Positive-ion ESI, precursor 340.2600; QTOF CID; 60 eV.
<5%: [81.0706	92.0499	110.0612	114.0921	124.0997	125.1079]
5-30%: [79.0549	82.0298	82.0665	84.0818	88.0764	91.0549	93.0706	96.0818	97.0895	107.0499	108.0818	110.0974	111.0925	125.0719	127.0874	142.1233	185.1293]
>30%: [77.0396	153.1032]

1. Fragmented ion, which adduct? [M+H]+
2. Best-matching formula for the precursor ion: C18H34N3O3+
3. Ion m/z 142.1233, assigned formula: C8H16NO+
4. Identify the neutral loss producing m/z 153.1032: C10H21NO2
5. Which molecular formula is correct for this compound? C18H33N3O3
6. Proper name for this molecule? 2-ethoxy-N-{[1-(2-methoxyethyl)pyrrolidin-2-yl]methyl}-6-azaspiro[3.4]octane-6-carboxamide
7. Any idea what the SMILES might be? C1C(OCC)CC12CCN(C(=O)NCC1CCCN1CCOC)C2
